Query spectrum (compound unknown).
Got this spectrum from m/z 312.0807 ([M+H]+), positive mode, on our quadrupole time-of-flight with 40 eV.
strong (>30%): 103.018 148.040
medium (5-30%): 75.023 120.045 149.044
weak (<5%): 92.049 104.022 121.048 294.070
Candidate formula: C16H13N3O2S. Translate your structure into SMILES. Cc1ccc2nc(NC(=O)c3ccc(C(N)=O)cc3)sc2c1.
